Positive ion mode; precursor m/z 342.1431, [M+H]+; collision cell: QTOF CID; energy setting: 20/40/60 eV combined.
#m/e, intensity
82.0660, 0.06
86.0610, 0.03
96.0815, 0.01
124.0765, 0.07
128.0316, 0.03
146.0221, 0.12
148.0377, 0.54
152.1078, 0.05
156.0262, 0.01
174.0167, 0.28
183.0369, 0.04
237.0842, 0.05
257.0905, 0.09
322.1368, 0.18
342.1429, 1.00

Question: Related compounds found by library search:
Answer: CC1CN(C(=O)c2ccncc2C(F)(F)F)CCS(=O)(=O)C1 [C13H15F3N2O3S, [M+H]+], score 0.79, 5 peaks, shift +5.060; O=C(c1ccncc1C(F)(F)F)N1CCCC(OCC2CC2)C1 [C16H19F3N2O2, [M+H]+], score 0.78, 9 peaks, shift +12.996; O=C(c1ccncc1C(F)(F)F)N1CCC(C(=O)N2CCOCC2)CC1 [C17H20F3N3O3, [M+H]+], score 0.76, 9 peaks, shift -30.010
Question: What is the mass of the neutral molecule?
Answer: 341.1351
Question: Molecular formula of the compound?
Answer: C16H18F3N3O2
Question: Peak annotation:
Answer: 322.1368 C16H18F2N3O2+; 174.0167 C7H3F3NO+; 148.0377 C6H5F3N+
Question: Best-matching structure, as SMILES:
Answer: O=C(c1ccncc1C(F)(F)F)N1CCC(N2CCCC2=O)CC1
Question: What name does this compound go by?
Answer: 1-{1-[3-(trifluoromethyl)pyridine-4-carbonyl]piperidin-4-yl}pyrrolidin-2-one
